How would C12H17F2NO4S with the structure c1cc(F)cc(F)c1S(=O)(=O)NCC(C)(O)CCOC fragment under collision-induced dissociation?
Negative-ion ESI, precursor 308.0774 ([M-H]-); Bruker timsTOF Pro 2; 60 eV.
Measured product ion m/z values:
strong (>30%): 93.014 113.021
medium (5-30%): 73.008 77.965 95.030 111.025 171.987
weak (<5%): 76.019 88.019 104.014 108.024 126.012
